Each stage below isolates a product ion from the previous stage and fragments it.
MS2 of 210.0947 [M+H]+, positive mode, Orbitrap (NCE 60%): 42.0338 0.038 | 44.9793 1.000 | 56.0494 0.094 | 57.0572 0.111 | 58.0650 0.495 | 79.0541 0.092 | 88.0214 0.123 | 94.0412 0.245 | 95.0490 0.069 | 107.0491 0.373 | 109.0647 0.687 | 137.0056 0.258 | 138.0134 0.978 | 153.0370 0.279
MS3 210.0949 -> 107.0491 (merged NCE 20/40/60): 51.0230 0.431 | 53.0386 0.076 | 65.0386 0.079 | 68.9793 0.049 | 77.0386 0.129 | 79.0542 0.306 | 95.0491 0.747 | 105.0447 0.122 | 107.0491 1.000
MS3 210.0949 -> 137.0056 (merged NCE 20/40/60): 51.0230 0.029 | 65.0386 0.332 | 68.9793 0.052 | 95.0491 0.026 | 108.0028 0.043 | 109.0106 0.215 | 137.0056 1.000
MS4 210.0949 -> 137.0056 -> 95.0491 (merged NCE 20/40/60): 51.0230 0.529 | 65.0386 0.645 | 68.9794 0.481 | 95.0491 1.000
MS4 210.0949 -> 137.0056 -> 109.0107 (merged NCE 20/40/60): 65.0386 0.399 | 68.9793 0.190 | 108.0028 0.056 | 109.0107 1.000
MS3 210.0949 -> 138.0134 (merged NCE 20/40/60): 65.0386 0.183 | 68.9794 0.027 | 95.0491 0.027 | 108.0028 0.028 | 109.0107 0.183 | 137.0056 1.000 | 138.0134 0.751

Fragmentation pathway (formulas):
C11H16NOS+ -(C4H9NS)-> C7H7O+
C11H16NOS+ -(C4H11N)-> C7H5OS+ -(CO)-> C6H5S+
C11H16NOS+ -(C4H10N)-> C7H6OS+
Candidate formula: C11H15NOS. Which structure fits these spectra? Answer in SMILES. COc1ccc2c(c1)CN(C)CCS2.
